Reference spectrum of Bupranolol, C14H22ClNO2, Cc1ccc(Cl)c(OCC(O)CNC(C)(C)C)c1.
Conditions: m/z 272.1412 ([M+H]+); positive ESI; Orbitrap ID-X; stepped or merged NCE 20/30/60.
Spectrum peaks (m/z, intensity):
56.0493:0.28 "C3H6N+"; 57.0696:0.14 "C4H9+"; 74.0598:0.18 "C3H8NO+"; 91.0539:0.08 "C7H7+"; 125.0150:0.04 "C7H6Cl+"; 127.0307:0.03 "C7H8Cl+"; 155.0256:0.07 "C8H8ClO+"; 169.0413:0.03 "C9H10ClO+"; 181.0412:0.10 "C10H10ClO+"; 198.0677:0.06 "C10H13ClNO+"; 216.0782:1.00 "C10H15ClNO2+"; 272.1406:0.33 "C14H23ClNO2+"
